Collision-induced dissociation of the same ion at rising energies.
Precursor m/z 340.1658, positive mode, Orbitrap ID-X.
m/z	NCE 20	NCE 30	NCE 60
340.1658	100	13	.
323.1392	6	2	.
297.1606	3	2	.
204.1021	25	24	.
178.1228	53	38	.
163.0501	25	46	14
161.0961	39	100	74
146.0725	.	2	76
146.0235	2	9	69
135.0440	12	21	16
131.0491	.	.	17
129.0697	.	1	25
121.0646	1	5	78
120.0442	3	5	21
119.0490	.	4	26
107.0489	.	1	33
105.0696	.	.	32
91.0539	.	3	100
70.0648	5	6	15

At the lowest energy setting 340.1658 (C19H22N3O3+) is the base peak; at the highest, 91.0539 (C7H7+) is.
Question: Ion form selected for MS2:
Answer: [M+H]+
Question: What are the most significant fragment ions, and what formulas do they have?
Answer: 204.1021 C12H14NO2+; 178.1228 C11H16NO+; 163.0501 C8H7N2O2+; 161.0961 C11H13O+; 146.0725 C10H10O+; 146.0235 C8H4NO2+; 131.0491 C9H7O+; 129.0697 C10H9+
Question: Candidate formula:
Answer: C19H21N3O3
Question: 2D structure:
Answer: COc1ccc(C2CCN(C(=O)Nc3ccc(C(N)=O)cc3)C2)cc1
